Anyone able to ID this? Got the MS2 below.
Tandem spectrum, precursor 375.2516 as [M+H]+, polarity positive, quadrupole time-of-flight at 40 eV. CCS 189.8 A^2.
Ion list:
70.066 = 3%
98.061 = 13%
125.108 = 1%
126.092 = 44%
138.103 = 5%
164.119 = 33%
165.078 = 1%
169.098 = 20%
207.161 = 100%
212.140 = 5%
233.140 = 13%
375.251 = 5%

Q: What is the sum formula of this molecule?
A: C19H30N6O2
Q: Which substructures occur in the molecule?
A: lactam, urea
Q: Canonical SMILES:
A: N1(C(=O)NCCCN2CCCC2=O)CCn2c(C3CCCC3)nnc2C1C
